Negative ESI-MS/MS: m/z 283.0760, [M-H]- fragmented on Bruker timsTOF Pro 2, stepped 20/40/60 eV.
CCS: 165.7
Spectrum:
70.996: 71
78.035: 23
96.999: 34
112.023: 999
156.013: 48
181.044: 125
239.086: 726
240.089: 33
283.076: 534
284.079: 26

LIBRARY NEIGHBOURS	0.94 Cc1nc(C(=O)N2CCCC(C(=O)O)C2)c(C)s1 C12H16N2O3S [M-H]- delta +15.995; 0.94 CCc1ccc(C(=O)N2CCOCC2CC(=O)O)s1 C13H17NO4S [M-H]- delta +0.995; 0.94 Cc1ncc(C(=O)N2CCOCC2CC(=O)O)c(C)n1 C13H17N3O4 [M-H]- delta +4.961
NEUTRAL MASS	284.0831
FORMULA	C12H16N2O4S
FRAGMENTS	239.086 C11H15N2O2S-; 181.044 C8H9N2OS-; 112.023 C5H6NS-
NEUTRAL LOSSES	CO2 (carbon dioxide) to 239.086
SMILES	Cc1nc(C(=O)N2CCOCC2CC(=O)O)c(C)s1
